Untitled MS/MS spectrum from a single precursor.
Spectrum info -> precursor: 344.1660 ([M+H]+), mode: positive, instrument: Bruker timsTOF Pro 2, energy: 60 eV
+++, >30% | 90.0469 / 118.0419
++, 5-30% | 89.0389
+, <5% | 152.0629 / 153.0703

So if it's [M+H]+, the molecule itself is 344.1660 - 1.0073 = 343.1587 Da.
10 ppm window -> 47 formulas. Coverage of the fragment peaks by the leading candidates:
C20H22FNO3 +1.0 ppm, 100%
C16H21N7S +2.4 ppm, 100%
C23H21NO2 +4.4 ppm, 100%
The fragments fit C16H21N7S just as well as C20H22FNO3, but the true formula is C20H22FNO3 (+1.0 ppm, RDBE 10).
Main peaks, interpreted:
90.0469 C7H6+, loss of C13H17FNO3
89.0389 C7H5+, loss of C13H18FNO3
Verdict: CC1(CO)CCCN1C(=O)c1cccc(COc2cccc(F)c2)c1 (formula C20H22FNO3).
